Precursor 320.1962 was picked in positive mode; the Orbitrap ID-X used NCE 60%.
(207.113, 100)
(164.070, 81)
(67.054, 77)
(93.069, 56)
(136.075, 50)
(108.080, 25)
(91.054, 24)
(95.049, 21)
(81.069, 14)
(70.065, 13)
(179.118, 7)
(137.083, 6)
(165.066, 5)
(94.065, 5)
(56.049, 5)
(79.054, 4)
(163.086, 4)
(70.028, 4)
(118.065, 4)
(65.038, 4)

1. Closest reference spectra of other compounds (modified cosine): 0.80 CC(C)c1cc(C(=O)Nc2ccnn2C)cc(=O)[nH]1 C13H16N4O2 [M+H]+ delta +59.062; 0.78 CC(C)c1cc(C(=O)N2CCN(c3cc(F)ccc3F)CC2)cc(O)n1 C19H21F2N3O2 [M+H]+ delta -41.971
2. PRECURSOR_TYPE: [M+H]+
3. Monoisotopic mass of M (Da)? 319.1896
4. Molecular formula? C17H25N3O3
5. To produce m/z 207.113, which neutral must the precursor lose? C6H11NO
6. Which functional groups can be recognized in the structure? amide, lactam, pyridine, piperazine
7. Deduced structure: [nH]1c(C(C)C)cc(C(=O)N2CCNC(=O)C2CC(C)C)cc1=O
